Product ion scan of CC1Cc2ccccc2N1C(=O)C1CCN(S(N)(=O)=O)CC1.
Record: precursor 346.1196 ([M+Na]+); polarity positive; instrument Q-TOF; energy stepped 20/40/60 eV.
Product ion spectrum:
strong (>30%): 122.024 267.146 346.120
medium (5-30%): 94.029 150.056 181.095
weak (<5%): 182.078 193.099
